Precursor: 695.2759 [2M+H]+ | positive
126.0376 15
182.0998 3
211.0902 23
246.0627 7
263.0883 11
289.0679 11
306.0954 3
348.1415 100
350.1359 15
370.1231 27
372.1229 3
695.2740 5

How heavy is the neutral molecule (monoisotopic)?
347.1337
Anyone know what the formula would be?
C14H25N3O3S2
Annotated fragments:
263.0883 C10H19N2O2S2+; 211.0902 C10H15N2OS+; 126.0376 C6H8NS+
Give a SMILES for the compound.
CCN(CC)S(=O)(=O)c1ccc(CCNC(=O)NC(C)C)s1
Substance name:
1-{2-[5-(diethylsulfamoyl)thiophen-2-yl]ethyl}-3-(propan-2-yl)urea
MS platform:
Bruker timsTOF Pro 2
Energy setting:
20/40/60 eV combined
Collision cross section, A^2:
249.5
